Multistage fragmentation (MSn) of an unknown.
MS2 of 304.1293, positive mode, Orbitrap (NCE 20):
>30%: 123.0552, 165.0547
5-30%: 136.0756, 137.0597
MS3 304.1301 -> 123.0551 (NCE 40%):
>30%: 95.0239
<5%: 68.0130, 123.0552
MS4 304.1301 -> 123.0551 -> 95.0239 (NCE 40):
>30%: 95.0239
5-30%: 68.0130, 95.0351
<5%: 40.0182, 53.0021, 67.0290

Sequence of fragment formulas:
C15H18N3O4+ -(C9H11NO3)-> C6H7N2O+ -(C2H4)-> C4H3N2O+
Question: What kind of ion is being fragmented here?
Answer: [M+H]+
Question: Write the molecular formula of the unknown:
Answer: C15H17N3O4
Question: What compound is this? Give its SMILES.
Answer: CCn1cc(C(=O)NC(C(=O)O)c2ccc(OC)cc2)cn1
